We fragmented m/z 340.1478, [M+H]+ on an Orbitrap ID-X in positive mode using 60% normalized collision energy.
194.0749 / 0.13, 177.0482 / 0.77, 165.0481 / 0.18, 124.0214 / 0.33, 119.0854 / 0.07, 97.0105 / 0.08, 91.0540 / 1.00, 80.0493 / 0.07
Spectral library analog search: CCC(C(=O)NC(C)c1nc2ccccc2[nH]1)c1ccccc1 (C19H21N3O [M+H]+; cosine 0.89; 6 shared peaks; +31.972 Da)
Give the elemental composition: C19H21N3OS
Fragment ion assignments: 194.0749 C9H12N3S+; 177.0482 C9H9N2S+; 165.0481 C8H9N2S+; 119.0854 C9H11+; 91.0540 C7H7+; 80.0493 C5H6N+
Diagnostic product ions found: 91.0540 = benzyl/tropylium
Proposed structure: CCC(C(=O)NCCc1ncc(-c2cccs2)[nH]1)c1ccccc1
